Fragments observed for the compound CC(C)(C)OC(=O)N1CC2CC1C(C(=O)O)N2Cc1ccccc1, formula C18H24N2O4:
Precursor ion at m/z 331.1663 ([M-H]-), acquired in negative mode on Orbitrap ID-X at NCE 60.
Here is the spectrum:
# Large (>30%)
57.034 [C3H5O-] 73.066 [C4H9O-] 41.998 [CNO-]
# Medium (5-30%)
164.072 [C9H10NO2-]
